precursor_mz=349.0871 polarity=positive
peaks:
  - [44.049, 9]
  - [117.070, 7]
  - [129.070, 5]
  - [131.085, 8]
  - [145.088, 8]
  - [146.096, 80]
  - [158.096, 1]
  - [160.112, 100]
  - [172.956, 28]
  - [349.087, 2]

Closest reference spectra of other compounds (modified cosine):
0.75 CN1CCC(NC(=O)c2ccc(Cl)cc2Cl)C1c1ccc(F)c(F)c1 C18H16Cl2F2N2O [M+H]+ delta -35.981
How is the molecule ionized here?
[M+H]+
Deduce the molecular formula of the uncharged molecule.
C18H18Cl2N2O
Top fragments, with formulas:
172.956 C7H3Cl2O+, 160.112 C11H14N+, 146.096 C10H12N+, 131.085 C10H11+, 44.049 C2H6N+
Assigned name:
BPR1M97
Canonical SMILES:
CN1CCc2ccccc2C1CNC(=O)c1ccc(Cl)c(Cl)c1
Instrument:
Orbitrap ID-X
Collision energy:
NCE 45
